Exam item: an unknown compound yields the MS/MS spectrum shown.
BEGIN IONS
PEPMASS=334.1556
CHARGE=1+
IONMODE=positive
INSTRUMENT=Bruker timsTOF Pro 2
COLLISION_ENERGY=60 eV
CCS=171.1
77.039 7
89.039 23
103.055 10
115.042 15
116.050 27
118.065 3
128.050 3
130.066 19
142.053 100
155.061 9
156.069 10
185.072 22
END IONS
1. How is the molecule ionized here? [M+H]+
2. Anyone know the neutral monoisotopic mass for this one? 333.1477
3. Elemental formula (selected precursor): C20H20N3O2+
4. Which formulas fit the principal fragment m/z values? 185.072 C11H9N2O+, 156.069 C10H8N2+, 142.053 C9H6N2+, 130.066 C9H8N+, 116.050 C8H6N+, 115.042 C8H5N+, 103.055 C8H7+, 89.039 C7H5+
5. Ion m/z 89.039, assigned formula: C7H5+
6. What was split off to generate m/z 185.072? C9H11NO
7. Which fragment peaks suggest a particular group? 77.039 = phenyl
8. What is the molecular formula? C20H19N3O2
9. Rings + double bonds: 13
10. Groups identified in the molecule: amide, benzene ring
11. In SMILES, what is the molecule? Cc1ccc(N(C)C(=O)c2nn(-c3ccccc3)c(C)cc2=O)cc1
12. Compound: N,6-dimethyl-N-(4-methylphenyl)-4-oxo-1-phenyl-1,4-dihydropyridazine-3-carboxamide
